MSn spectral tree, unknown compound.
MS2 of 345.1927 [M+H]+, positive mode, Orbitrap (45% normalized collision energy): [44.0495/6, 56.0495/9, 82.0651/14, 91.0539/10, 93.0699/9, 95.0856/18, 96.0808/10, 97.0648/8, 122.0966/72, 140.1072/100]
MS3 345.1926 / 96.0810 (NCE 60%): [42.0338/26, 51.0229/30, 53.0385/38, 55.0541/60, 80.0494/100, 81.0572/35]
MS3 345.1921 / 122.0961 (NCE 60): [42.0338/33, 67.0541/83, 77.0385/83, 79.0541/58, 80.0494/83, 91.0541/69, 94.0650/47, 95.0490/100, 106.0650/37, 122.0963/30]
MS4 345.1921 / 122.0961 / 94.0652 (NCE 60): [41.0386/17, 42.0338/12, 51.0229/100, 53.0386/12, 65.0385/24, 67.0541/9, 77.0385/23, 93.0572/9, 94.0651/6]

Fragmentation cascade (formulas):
C18H25N4O3+, minus C12H15N3O3 gives C6H10N+
C18H25N4O3+, minus C10H13N3O3 gives C8H12N+, minus C2H4 gives C6H8N+
formula	C18H24N4O3
smiles	CC1(c2cccc(NC(=O)CCC3CCNCC3)c2)NC(=O)NC1=O
